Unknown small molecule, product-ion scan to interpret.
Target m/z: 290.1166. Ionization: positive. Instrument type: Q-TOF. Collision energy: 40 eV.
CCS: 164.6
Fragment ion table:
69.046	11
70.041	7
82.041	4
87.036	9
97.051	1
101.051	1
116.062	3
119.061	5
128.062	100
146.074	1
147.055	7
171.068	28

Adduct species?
[M+H]+
Elemental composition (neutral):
C12H12FN7O
What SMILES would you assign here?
O=c1n(Cc2ncnn2CCF)nnn1-c1ccccc1
